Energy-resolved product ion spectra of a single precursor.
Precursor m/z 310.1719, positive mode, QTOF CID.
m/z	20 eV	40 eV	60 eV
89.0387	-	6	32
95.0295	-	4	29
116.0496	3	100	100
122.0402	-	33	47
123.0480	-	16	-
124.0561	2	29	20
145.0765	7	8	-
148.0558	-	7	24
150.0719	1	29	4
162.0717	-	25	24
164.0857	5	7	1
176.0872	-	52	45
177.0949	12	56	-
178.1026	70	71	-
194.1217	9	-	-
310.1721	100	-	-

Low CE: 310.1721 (C19H21FN3+) most intense. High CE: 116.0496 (C8H6N+) most intense.
{"adduct": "[M+H]+", "formula": "C19H20FN3", "smiles": "N#Cc1ccc(CNCC2CCN(c3ccc(F)cc3)C2)cc1"}
